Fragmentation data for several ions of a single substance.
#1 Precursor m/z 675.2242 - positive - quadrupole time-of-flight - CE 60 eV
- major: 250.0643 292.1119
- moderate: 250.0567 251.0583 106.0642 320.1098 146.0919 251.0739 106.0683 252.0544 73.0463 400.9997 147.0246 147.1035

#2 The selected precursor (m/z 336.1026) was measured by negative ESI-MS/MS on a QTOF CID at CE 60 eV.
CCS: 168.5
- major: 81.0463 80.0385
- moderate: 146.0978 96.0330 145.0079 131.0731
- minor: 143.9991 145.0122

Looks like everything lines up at 337.1085 from 675.2242 as [2M+H]+; 337.1099 from 336.1026 as [M-H]- neutral.
{"formula": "C15H19N3O4S", "fragments": "from the [2M+H]+ precursor, 250.0643 C11H12N3O2S+, 106.0642 C7H8N+", "smiles": "CCC(Cc1ccc(NS(=O)(=O)c2cn[nH]c2C)cc1)C(=O)O"}
